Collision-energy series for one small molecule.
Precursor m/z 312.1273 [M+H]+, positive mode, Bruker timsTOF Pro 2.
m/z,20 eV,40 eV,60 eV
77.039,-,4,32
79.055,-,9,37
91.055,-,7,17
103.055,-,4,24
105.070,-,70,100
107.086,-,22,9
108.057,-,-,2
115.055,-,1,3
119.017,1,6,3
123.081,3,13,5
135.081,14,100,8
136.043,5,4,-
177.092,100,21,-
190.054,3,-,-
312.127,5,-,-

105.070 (C8H9+) becomes the base peak at high energy, while 177.092 (C11H13O2+) holds that role at low energy.
Q: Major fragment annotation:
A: 177.092 C11H13O2+; 135.081 C9H11O+; 123.081 C8H11O+; 107.086 C8H11+; 105.070 C8H9+; 103.055 C8H7+; 91.055 C7H7+; 79.055 C6H7+
Q: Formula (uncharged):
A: C15H21NO4S
Q: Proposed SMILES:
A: Cc1ccc(OCCC(=O)NC2CCS(=O)(=O)C2)cc1C
